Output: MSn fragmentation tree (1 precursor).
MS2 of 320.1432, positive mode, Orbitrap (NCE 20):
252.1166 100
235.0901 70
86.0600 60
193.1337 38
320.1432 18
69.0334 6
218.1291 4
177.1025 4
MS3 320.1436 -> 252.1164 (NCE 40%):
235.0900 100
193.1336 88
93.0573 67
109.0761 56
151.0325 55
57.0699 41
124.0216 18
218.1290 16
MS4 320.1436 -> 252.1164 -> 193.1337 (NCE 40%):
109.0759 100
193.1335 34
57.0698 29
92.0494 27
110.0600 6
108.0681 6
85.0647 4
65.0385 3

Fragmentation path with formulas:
C16H22N3O2S+ -(C4H4O)-> C12H18N3OS+ -(CHNS)-> C11H17N2O+
Adduct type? [M+H]+. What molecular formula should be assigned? C16H21N3O2S. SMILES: c1cc(NC(=O)CC(C)C)ccc1NC(=S)NC(=O)C1CC1.
